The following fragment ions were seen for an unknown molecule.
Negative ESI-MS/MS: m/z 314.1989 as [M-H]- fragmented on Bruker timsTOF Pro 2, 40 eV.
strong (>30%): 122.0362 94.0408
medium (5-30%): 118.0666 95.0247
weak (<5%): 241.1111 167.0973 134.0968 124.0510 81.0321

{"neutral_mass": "315.2059", "precursor_ion": "C17H24N5O-", "formula": "C17H25N5O", "groups": "amide; tertiary amine; benzene ring", "smiles": "CCN(Cc1ccc(CN(C)C)cc1)C(=O)CCc1nnc[nH]1"}
